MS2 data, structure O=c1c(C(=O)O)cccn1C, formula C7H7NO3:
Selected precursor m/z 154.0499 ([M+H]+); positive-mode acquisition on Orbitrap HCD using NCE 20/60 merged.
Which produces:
**>30%** 154.050
**5-30%** 136.039 108.044 96.044 80.049 78.034 53.038
**<5%** 42.034
